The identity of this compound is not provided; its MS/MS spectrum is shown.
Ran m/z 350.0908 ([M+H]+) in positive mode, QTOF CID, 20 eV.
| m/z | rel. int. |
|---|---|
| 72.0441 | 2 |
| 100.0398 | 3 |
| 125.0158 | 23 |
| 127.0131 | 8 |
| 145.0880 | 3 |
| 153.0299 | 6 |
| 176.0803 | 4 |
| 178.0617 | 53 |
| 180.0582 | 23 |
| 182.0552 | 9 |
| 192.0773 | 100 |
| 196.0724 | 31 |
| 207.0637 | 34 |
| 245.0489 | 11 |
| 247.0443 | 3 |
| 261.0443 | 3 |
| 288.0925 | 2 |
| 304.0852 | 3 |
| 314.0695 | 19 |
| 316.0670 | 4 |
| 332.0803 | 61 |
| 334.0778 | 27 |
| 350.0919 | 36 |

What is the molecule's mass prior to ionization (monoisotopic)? 349.0829. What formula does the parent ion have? C16H17ClN3O4+. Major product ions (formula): 332.0803 C16H15ClN3O3+, 314.0695 C16H13ClN3O2+, 245.0489 C13H10ClN2O+, 196.0724 C8H10N3O3+, 192.0773 C9H10N3O2+, 178.0617 C8H8N3O2+, 153.0299 C6H5N2O3+, 125.0158 C7H6Cl+. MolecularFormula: C16H16ClN3O4. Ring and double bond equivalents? 10. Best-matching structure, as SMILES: Cn1ncc(C(=O)O)c1C(=O)N1CCOC(c2ccc(Cl)cc2)C1.
